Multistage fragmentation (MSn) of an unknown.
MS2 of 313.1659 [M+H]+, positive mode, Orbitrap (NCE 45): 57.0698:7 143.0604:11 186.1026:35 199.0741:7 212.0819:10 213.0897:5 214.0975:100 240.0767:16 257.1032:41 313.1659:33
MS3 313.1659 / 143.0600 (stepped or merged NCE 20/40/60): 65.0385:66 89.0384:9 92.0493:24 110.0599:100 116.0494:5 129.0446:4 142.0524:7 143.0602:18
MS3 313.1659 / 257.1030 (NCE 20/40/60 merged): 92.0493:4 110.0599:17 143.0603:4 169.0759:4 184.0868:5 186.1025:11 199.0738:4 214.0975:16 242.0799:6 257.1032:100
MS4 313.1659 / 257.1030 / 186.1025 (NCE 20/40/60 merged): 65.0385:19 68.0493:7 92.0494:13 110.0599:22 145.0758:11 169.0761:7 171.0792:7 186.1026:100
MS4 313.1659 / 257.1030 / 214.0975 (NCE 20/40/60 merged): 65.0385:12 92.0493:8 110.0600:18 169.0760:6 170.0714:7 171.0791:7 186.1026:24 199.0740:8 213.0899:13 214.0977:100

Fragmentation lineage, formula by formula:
C17H21N4O2+, minus C4H8 gives C13H13N4O2+, minus C2HNO2 gives C11H12N3+
C17H21N4O2+, minus C4H8 gives C13H13N4O2+, minus CHNO gives C12H12N3O+
Formula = C17H20N4O2
Smiles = CCC(C)NC(=O)c1cc2c(=O)n3cccc(C)c3nc2n1C
